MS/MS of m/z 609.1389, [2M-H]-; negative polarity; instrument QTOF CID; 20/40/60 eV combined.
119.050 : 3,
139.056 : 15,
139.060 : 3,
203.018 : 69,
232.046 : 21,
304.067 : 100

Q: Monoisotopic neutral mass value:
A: 305.0733
Q: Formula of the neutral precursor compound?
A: C12H16FNO5S
Q: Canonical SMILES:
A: OC(=O)C(C)N(C)S(=O)(=O)c1ccc(OC)c(F)c1C
Q: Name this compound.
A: 2-(N-methyl-3-fluoro-4-methoxy-2-methylbenzenesulfonamido)propanoic acid
